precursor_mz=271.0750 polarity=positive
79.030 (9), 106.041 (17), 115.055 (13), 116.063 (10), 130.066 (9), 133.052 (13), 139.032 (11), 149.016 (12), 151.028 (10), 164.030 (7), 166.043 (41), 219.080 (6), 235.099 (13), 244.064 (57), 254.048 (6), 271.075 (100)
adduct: [M+H]+
formula: C14H11ClN4
groups: nitrile, benzene ring, aryl chloride
smiles: N#Cc1nccnc1N1CCc2cc(Cl)ccc2C1
instrument: Bruker timsTOF Pro 2
collision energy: stepped 20/40/60 eV
ccs: 166.4
